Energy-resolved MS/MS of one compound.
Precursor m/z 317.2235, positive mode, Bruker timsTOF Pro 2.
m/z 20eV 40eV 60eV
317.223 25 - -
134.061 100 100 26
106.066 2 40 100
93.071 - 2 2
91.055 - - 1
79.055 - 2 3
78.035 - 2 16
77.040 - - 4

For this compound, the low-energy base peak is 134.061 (C8H8NO+) and the high-energy base peak is 106.066 (C7H8N+).
{"adduct": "[M+H]+", "fragments": "134.061 C8H8NO+, 106.066 C7H8N+, 78.035 C5H4N+", "formula": "C19H28N2O2", "smiles": "C1CCC2(CC1)C(NC(=O)CCc1ccccn1)CC2OCC"}
